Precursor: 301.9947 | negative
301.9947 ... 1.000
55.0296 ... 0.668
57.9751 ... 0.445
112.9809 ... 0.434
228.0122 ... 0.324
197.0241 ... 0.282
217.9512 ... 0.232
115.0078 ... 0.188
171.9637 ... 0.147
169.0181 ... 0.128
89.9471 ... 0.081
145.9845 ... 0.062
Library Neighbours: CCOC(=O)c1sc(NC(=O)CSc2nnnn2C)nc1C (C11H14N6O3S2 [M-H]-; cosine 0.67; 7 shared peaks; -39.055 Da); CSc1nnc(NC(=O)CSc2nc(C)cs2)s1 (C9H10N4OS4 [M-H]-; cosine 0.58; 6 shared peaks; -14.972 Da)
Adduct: [M-H]-
Formula: C7H9N7OS3
Groups: amide, thioether
Smiles: Cn1nnnc1SCC(=O)Nc1nnc(SC)s1
Instrument: Orbitrap ID-X
Collision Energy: NCE 20%
